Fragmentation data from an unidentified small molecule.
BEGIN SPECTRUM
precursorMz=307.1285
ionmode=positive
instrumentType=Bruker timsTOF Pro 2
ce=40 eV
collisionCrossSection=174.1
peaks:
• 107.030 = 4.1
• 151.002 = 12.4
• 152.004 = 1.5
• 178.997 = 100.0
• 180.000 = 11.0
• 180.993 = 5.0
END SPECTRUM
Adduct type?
[M+H]+
Neutral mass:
306.1202
Assign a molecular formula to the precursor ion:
C16H20FN2OS+
Assign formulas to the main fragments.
178.997 C9H4FOS+; 151.002 C8H4FS+
The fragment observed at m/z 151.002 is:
C8H4FS+
Which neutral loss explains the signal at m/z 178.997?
C7H16N2
Predicted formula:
C16H19FN2OS
What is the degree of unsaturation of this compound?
8
Does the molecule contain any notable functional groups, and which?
amide; primary amine; benzene ring; piperidine; thiophene; aryl fluoride
Elucidated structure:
NCCC1CCN(C(=O)c2cc3ccc(F)cc3s2)CC1
